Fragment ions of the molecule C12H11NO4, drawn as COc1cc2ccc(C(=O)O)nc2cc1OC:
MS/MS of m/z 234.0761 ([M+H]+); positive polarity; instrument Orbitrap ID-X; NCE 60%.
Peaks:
{"peaks": {"117.057": 21,"145.052": 18,"157.052": 24,"158.024": 17,"172.039": 16,"173.047": 29,"188.071": 100,"206.081": 17}}
